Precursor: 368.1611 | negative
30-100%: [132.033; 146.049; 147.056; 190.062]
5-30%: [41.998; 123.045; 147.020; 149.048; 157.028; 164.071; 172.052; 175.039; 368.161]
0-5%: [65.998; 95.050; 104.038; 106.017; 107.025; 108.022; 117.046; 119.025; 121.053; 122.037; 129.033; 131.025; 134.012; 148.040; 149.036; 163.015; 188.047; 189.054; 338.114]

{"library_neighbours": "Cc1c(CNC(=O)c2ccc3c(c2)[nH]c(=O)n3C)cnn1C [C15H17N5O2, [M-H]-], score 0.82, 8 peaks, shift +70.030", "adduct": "[M-H]-", "candidate_formulas": "C15H24ClN7O2 (+1.0 ppm), C20H23N3O4 (-1.3 ppm), C21H19N7 (-4.9 ppm); 32 CHNOPSFCl formulas within 5 ppm", "formula": "C20H23N3O4", "diagnostic_ions": "41.998 = cyanate", "rdbe": "11", "smiles": "COc1cc(C)c(C(C)NC(=O)c2ccc3[nH]c(=O)n(C)c3c2)cc1OC", "instrument": "Orbitrap ID-X, MSn scans merged into one pseudo-MS2", "collision_energy": "NCE 20/40/45/60 merged"}
